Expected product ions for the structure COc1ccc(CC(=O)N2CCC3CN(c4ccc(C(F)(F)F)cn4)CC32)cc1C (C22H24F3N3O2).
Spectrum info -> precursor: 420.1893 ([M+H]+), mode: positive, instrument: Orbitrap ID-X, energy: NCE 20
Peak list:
mz,intensity,formula
135.080,4,C9H11O+
258.121,18,C12H15F3N3+
420.189,100,C22H25F3N3O2+
